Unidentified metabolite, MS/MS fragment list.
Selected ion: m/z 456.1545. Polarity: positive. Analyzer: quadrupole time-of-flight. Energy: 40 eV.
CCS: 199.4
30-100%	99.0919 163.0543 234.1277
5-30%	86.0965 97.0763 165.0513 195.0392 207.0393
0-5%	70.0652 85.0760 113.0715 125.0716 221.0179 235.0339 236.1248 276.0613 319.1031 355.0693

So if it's [M+H]+, the molecule itself is 456.1545 - 1.0073 = 455.1472 Da.
257 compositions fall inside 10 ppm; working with C19H26FN5O3S2 (+2.4 ppm; RDBE 9).
Subformula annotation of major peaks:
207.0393 C10H8FN2S+, loss of C9H19N3O3S
195.0392 C9H8FN2S+, loss of C10H19N3O3S
99.0919 C5H11N2+, loss of C14H16FN3O3S2
97.0763 C5H9N2+, loss of C14H18FN3O3S2
86.0965 C5H12N+, loss of C14H15FN4O3S2
Record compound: 2-[4-(diethylsulfamoyl)piperazin-1-yl]-N-[4-(4-fluorophenyl)-1,3-thiazol-2-yl]acetamide [C19H26FN5O3S2] c1cc(-c2csc(NC(=O)CN3CCN(S(=O)(=O)N(CC)CC)CC3)n2)ccc1F
